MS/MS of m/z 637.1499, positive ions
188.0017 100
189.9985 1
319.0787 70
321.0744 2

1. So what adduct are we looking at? [2M+H]+
2. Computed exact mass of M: 318.0708
3. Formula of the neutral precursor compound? C12H18N2O4S2
4. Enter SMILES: CCC1CN(C(=O)c2cc(S(N)(=O)=O)oc2C)CCS1
5. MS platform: Bruker timsTOF Pro 2
6. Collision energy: 40 eV
7. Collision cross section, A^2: 237.0
